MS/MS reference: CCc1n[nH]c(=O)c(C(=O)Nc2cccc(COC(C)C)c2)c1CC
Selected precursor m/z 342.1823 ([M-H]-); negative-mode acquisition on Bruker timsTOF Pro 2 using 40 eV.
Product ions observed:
#Product m/z | RA | label
123.0572 | 0.18 | C6H7N2O-
135.0693 | 0.04 | C8H9NO-
136.0645 | 0.17 | C7H8N2O-
149.0711 | 0.03 | C8H9N2O-
151.0883 | 1.00 | C8H11N2O-
164.1083 | 0.15 | C10H14NO-
Collision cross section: 194.1
